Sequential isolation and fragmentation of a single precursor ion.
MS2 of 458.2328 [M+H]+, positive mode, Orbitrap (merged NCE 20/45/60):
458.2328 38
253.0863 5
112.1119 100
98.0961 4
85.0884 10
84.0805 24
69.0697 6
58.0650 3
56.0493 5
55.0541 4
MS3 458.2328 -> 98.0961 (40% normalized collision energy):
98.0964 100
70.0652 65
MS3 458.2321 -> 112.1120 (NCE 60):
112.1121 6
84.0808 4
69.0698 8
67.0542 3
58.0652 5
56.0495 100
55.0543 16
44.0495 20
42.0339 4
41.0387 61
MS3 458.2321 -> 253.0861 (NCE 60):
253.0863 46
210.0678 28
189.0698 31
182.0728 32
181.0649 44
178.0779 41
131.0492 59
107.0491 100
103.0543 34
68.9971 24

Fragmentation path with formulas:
C29H32NO4+ -(C23H20O4)-> C6H12N+
C29H32NO4+ -(C22H18O4)-> C7H14N+
C29H32NO4+ -(C13H19NO)-> C16H13O3+
Predicted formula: C29H31NO4. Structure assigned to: rac-Acolbifene. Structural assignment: c1(O)ccc(C2=C(C)c3ccc(O)cc3OC2c2ccc(OCCN3CCCCC3)cc2)cc1.
